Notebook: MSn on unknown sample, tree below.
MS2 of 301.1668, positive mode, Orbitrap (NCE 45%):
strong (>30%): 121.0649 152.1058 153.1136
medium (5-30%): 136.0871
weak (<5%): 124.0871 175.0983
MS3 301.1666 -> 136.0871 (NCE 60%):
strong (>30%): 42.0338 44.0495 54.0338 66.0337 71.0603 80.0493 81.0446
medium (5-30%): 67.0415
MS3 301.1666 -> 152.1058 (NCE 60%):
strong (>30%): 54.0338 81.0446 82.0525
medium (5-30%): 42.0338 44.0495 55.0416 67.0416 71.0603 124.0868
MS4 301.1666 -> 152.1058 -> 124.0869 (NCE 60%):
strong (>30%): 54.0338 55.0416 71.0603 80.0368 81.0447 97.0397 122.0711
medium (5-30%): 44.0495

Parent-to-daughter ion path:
C16H21N4O2+ -(C9H11NO2)-> C7H10N3+
C16H21N4O2+ -(C9H9O2)-> C7H12N4+ -(CH2N)-> C6H10N3+
Adduct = [M+H]+
Formula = C16H20N4O2
Smiles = COc1ccc(CC(=O)NCc2ccnc(N(C)C)n2)cc1
